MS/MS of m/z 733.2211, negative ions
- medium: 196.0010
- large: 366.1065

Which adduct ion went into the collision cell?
[2M-H]-
State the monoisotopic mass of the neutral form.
367.1137
Neutral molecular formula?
C15H21N5O2S2
Give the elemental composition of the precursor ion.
C30H41N10O4S4-
Translate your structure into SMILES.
Cc1ccsc1-c1nsc(NC(=O)NCCN2CCCOCC2)n1
Chemical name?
3-[3-(3-methylthiophen-2-yl)-1,2,4-thiadiazol-5-yl]-1-[2-(1,4-oxazepan-4-yl)ethyl]urea
Which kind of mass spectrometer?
Bruker timsTOF Pro 2
CE:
40 eV
CCS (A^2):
269.9
